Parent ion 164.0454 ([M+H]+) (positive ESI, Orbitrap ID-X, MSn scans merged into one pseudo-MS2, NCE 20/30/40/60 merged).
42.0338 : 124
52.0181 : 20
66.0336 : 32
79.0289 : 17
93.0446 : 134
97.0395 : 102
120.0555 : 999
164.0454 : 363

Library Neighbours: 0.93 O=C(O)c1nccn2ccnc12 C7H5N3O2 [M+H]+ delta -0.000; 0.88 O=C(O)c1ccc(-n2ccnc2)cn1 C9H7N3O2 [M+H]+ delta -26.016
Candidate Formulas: C7H5N3O2 (-0.3 ppm)
Formula: C7H5N3O2
Fragments: 120.0555 C6H6N3+
Neutral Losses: CO2 (carbon dioxide) to 120.0555
Smiles: O=C(O)c1cnc2cccnn12
